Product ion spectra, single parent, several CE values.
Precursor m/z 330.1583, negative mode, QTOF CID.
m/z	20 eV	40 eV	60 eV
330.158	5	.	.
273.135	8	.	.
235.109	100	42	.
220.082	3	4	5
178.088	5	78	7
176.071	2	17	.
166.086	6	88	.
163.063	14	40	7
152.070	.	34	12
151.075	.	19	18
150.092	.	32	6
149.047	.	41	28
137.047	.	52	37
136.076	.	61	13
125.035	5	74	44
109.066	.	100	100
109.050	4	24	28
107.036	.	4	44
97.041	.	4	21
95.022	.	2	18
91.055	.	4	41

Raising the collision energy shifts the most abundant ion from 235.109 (C12H15N2O3-) to 109.066 (C7H9O-).
Anyone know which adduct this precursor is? [M-H]-. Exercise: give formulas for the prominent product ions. 235.109 C12H15N2O3-, 178.088 C10H12NO2-, 176.071 C10H10NO2-, 166.086 C9H12NO2-, 163.063 C7H7N4O-, 152.070 C8H10NO2-, 151.075 C9H11O2-, 150.092 C9H12NO-. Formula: C16H21N5O3. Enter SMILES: CCCc1occc1C(=O)N1Cc2nnc(C)n2CC1C(=O)NC.
